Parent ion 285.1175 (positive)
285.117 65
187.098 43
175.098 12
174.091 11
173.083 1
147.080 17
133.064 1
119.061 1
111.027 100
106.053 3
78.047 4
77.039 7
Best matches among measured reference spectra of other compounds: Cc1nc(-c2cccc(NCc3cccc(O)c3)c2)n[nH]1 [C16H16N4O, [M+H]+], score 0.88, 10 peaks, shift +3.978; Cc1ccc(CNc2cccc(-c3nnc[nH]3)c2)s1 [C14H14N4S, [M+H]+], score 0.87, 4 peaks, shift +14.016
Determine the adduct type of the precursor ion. [M+H]+
Which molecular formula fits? C15H16N4S
What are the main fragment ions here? 187.098 C10H11N4+; 175.098 C9H11N4+; 174.091 C9H10N4+; 111.027 C6H7S+; 77.039 C6H5+
What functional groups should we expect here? aniline nitrogen; benzene ring; thiophene
Annotated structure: Cc1nc(-c2cccc(NCc3ccc(C)s3)c2)n[nH]1
Instrument: Bruker timsTOF Pro 2
Energy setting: stepped 20/40/60 eV
CCS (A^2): 164.9
